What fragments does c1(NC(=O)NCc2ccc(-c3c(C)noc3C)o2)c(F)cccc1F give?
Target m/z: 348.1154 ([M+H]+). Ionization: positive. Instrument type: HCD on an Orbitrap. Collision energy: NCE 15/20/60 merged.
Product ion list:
176.0705|100 C10H10NO2+
134.0599|55 C8H8NO+
193.0971|50 C10H13N2O2+
219.0765|23 C11H11N2O3+
133.0521|19 C8H7NO+
164.0705|8 C9H10NO2+
106.0649|6 C7H8N+
43.0178|5 C2H3O+
79.0540|5
202.0497|5 C11H8NO3+
348.1151|5 C17H16F2N3O3+
126.0547|3 C6H8NO2+
136.0756|3 C8H10NO+
160.0392|3 C9H6NO2+
158.0600|3 C10H8NO+
148.0756|2 C9H10NO+
